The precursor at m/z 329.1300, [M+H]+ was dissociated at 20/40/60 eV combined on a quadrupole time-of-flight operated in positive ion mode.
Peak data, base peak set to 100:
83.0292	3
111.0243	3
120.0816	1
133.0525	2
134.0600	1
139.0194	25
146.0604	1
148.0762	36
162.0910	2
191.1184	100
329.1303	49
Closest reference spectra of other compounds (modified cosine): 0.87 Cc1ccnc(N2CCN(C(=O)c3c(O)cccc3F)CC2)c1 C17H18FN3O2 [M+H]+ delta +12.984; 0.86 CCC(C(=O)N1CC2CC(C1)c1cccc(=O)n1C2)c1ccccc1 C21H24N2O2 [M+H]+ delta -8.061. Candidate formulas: C18H17FN2O3 (+1.2 ppm), C13H21ClN6S (-3.0 ppm), C8H18F2N8O2S (-4.3 ppm), C21H16N2O2 (+4.7 ppm); 59 CHNOPSFCl formulas within 10 ppm. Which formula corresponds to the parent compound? C18H17FN2O3. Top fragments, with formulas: 191.1184 C11H15N2O+; 148.0762 C9H10NO+; 139.0194 C7H4FO2+; 111.0243 C6H4FO+; 83.0292 C5H4F+. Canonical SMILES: O=C(c1ccc(F)cc1O)N1CC2CC(C1)c1cccc(=O)n1C2.
